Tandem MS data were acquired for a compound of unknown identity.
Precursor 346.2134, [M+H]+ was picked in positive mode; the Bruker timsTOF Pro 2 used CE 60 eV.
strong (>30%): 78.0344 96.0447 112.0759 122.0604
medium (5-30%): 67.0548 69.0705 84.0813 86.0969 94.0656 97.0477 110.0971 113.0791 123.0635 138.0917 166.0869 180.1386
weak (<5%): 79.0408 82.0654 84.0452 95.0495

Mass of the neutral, [M+H]+ basis: 346.2134 - 1.0073 = 345.2061 Da
Mass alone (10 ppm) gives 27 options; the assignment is C19H27N3O3, error +2.6 ppm, RDBE 8.
Taking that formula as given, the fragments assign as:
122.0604 C7H8NO+, loss of C12H20N2O2
112.0759 C6H10NO+, loss of C13H18N2O2
96.0447 C5H6NO+, loss of C14H22N2O2
86.0969 C5H12N+, loss of C14H16N2O3
78.0344 C5H4N+, loss of C14H24N2O3
Observed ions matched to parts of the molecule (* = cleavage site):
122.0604 *C(C)Oc1cccnc1
112.0759 *C(=O)N1CCCCC1
96.0447 *Oc1cccnc1
86.0969 *N1CCCCC1
The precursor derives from N-[(1S,3R)-3-(piperidine-1-carbonyl)cyclopentyl]-2-(pyridin-3-yloxy)propanamide (C19H27N3O3), SMILES CC(Oc1cccnc1)C(=O)NC1CCC(C(=O)N2CCCCC2)C1.
